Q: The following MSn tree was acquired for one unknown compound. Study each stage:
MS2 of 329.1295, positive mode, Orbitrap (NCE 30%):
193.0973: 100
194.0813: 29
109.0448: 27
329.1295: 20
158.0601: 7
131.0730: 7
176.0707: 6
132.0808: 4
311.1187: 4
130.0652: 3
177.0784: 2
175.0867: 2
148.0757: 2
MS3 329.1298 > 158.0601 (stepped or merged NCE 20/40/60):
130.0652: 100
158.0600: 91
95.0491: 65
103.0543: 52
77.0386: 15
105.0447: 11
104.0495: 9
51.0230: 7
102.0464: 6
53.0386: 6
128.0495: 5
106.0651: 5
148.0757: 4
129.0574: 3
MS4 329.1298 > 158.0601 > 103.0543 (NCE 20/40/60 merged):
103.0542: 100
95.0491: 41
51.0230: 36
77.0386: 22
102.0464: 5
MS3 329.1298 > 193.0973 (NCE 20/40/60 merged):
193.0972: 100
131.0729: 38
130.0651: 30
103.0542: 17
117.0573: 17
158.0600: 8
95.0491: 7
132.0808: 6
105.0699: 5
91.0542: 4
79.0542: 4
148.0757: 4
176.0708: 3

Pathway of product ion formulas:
C18H18FN2O3+ -(C8H10FNO2)-> C10H8NO+ -(C2HNO)-> C8H7+
C18H18FN2O3+ -(C8H5FO)-> C10H13N2O2+
adduct: [M+H]+
formula: C18H17FN2O3
smiles: O=C(Cc1ccc(F)cc1)NCc1ccc(C(=O)O)c(C2CC2)n1
